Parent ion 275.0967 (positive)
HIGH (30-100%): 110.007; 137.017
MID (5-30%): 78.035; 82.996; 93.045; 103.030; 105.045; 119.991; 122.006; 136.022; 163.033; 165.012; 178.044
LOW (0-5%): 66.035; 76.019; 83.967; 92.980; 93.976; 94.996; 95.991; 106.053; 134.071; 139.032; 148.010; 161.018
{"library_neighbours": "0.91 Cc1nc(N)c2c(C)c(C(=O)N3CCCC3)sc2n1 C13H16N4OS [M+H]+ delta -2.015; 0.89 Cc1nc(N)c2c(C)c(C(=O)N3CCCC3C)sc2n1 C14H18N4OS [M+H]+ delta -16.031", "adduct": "[M+H]+", "formula": "C13H14N4OS", "rdbe": "9", "groups": "amide; thiophene; pyrimidine", "smiles": "Cc1nc(N)c2c(C)c(C(=O)N3CC=CC3)sc2n1", "instrument": "Bruker timsTOF Pro 2", "collision_energy": "60 eV", "ccs": "165.1"}
